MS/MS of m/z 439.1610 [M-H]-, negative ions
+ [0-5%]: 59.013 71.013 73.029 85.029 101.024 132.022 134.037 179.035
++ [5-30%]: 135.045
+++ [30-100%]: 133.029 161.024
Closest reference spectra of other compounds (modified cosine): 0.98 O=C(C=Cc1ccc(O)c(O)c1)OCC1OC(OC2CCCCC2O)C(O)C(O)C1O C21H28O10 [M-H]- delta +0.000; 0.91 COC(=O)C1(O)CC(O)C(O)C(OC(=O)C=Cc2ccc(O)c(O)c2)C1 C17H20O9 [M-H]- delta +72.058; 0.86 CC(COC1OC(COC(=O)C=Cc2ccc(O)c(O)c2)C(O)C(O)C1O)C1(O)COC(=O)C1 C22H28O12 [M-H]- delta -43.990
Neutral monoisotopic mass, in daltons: 440.1682
Neutral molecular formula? C21H28O10
Annotate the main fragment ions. 161.024 C9H5O3-; 135.045 C8H7O2-; 133.029 C8H5O2-; 59.013 C2H3O2-
Metabolite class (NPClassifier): Shikimates and Phenylpropanoids / Phenylpropanoids (C6-C3)
Structure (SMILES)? O=C(C=Cc1ccc(O)c(O)c1)OC1C(OC2CCCCC2O)OC(CO)C(O)C1O
Name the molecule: Grandidentoside
What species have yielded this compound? Populus grandidentata
MS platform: Orbitrap ID-X
Energy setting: 60% (normalized)
